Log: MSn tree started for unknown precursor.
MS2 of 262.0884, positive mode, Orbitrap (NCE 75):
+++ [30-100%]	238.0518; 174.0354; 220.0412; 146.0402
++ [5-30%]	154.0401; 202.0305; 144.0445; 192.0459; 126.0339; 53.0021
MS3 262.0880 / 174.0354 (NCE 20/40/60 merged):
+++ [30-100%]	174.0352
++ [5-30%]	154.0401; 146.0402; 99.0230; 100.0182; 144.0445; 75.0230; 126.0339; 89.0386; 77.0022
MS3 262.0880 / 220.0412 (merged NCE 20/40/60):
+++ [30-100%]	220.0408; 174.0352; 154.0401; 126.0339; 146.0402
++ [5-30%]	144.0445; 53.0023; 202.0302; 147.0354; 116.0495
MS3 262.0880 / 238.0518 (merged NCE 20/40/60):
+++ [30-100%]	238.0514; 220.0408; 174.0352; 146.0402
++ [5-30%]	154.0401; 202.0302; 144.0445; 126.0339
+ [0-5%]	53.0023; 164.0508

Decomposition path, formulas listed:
C14H13FNO3+, minus C4H8O2 gives C10H5FNO+
C14H13FNO3+, minus C3H6 gives C11H7FNO3+
C14H13FNO3+, minus FH5 gives C14H8NO3+
adduct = [M+H]+
formula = C14H12FNO3
smiles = CC1CCc2cc(F)cc3c(=O)c(C(=O)O)cn1c23
name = flumequine
